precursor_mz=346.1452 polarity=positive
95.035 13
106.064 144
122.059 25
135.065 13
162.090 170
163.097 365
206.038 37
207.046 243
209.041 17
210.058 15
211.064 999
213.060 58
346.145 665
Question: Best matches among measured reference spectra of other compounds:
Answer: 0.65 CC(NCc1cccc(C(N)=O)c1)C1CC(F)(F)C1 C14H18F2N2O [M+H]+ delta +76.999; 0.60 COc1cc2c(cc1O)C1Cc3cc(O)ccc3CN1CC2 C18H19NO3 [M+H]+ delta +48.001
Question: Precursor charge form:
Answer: [M+Na]+
Question: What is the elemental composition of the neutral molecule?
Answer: C17H25NO3S
Question: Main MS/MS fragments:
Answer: 211.064 C8H14NNaO2S+; 207.046 C9H12NaO2S+; 206.038 C9H11NaO2S+; 163.097 C8H14NNaO+; 162.090 C8H13NNaO+; 106.064 C5H9NNa+
Question: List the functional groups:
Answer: amide, methoxy, benzene ring
Question: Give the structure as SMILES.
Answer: COc1ccc(C)cc1CS(=O)C(C)C(=O)NC1CCCC1
Question: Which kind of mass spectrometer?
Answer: Bruker timsTOF Pro 2
Question: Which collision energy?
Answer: 20/40/60 eV combined
Question: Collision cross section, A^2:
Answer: 184.0
